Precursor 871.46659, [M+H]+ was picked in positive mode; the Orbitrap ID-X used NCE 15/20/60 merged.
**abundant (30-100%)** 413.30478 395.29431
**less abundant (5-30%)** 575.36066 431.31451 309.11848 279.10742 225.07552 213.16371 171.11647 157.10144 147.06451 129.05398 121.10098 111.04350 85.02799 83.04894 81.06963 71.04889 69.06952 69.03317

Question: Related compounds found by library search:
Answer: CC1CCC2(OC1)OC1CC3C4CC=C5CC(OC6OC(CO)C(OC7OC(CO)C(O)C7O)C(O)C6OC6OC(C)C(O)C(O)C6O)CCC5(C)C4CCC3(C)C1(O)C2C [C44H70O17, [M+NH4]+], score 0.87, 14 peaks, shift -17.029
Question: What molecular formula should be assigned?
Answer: C44H70O17
Question: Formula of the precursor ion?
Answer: C44H71O17+
Question: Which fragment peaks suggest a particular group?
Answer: 69.06952 = prenyl cation
Question: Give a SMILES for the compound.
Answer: CC1CCC2(OC1)OC1CC3C4CC=C5CC(OC6OC(CO)C(OC7OCC(O)C(O)C7O)C(O)C6OC6OC(C)C(O)C(O)C6O)CCC5(C)C4CCC3(C)C1(O)C2C
Question: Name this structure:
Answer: 17-Hydroxy sprengerinin C
